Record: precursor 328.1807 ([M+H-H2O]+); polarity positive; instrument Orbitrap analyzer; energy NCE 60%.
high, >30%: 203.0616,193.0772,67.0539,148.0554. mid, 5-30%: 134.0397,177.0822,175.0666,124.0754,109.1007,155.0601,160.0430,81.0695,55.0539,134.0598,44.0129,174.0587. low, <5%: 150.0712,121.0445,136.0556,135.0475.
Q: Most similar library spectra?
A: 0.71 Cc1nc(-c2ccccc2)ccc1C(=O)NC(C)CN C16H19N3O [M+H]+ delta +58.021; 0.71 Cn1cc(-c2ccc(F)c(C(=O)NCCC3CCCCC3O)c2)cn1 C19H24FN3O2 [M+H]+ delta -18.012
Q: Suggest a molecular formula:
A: C19H24FN3O2
Q: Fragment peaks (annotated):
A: 203.0616 C11H8FN2O+; 177.0822 C10H10FN2+; 148.0554 C9H7FN+; 134.0397 C8H5FN+; 67.0539 C5H7+
Q: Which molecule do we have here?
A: 2-fluoro-N-[(2-hydroxy-1-methylcyclohexyl)methyl]-5-(1-methyl-1H-pyrazol-4-yl)benzamide
Q: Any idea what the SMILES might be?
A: Cn1cc(-c2ccc(F)c(C(=O)NCC3(C)CCCCC3O)c2)cn1
